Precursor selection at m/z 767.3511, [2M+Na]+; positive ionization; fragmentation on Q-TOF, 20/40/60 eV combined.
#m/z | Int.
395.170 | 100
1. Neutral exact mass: 372.1798
2. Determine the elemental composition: C19H24N4O4
